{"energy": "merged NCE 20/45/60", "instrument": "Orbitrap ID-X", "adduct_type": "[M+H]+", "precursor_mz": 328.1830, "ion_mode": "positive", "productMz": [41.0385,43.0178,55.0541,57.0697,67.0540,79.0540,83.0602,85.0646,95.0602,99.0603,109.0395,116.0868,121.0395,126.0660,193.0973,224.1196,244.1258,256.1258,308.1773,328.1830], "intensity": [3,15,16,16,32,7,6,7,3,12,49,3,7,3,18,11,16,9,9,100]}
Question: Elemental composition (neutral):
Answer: C16H23F2N3O2
Question: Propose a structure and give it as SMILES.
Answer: Cc1c(C(=O)NC2CCC(F)(F)CC2)cnn1C1CCOCC1
